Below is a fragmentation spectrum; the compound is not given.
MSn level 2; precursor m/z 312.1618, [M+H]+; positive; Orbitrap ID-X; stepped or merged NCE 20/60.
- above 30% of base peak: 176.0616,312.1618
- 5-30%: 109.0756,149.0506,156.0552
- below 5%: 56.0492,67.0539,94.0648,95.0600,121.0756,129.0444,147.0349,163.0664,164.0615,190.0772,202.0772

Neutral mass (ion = [M+H]+): 312.1618 - 1.0073 = 311.1545 Da.
Of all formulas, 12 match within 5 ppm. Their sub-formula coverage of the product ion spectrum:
C10H26N5O2PS +0.1 ppm, 13%
C17H18FN5 -0.3 ppm, 100%
C9H22FN7O2S +1.8 ppm, 11%
C16H25NO3S -3.2 ppm, 4%
C14H19F2N5O -4.0 ppm, 93%
We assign C17H18FN5, which fits the MS/MS peaks best (-0.3 ppm; RDBE = 11).
How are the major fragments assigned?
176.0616 C9H7FN3+, loss of C8H12N2
156.0552 C9H6N3+, loss of C8H13FN2
149.0506 C8H6FN2+, loss of C9H13N3
121.0756 C7H9N2+, loss of C10H10FN3
109.0756 C6H9N2+, loss of C11H10FN3
Structural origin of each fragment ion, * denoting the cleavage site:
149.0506 *c1ncnc2c(F)cccc12
What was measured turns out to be Cc1[nH]ncc1C1CCN(c2ncnc3c(F)cccc23)CC1, i.e. C17H18FN5.
